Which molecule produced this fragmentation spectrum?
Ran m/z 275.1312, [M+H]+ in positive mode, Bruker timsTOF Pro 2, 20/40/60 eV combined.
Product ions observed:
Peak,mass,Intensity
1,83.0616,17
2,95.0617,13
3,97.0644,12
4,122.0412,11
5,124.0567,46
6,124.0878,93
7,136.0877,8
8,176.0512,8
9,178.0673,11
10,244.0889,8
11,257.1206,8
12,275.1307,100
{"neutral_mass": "274.1230", "precursor_ion": "C14H16FN4O+", "fragments": "257.1206 C14H14FN4+; 244.0889 C13H11FN3O+; 178.0673 C10H9FNO+; 176.0512 C10H7FNO+; 124.0567 C7H7FN+; 122.0412 C7H5FN+; 83.0616 C4H7N2+", "neutral_losses": "H2O (water) to 257.1206", "formula": "C14H15FN4O", "rdbe": "9", "groups": "lactam; aniline nitrogen; benzene ring; pyrazole; aryl fluoride", "smiles": "Cn1cc(NC2CCN(c3ccccc3F)C2=O)cn1"}
